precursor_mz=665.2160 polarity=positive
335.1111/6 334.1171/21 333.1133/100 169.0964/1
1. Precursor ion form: [2M+H]+
2. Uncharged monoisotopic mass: 332.1055
3. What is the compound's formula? C14H16N6O2S
4. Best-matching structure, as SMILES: n12nnnc1CCC(NS(=O)(=O)c1ccc(C#N)c(C)c1)CC2
5. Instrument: Bruker timsTOF Pro 2
6. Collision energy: 20 eV
7. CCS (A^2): 244.8
